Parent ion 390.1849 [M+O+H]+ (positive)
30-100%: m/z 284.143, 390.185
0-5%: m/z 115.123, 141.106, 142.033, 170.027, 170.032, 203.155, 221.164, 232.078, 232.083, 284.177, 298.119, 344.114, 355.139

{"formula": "C20H27N3O2S", "fragments": "284.143 C13H22N3O2S+; 170.027 C7H8NO2S+", "rdbe": "9", "smiles": "Cc1sc(=O)n(CC(=O)N2CCCN(Cc3ccccc3)CC2C)c1C", "name": "3-[2-(4-benzyl-2-methyl-1,4-diazepan-1-yl)-2-oxoethyl]-4,5-dimethyl-2,3-dihydro-1,3-thiazol-2-one", "instrument": "Bruker timsTOF Pro 2", "collision_energy": "20 eV", "ccs": "188.1"}
